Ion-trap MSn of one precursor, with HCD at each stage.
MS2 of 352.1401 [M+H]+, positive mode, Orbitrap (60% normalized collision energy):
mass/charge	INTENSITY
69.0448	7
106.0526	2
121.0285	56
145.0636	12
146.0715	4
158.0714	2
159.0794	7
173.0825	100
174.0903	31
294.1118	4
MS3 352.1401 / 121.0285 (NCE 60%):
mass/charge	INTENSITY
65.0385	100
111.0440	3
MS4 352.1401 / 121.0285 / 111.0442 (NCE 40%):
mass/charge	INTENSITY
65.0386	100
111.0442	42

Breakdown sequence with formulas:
C18H18N5O3+, minus C11H13N5O gives C7H5O2+
{"formula": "C18H17N5O3", "smiles": "NC(=O)COc1ccc(C(=O)NCc2ccnc(-n3ccnc3)c2)cc1"}
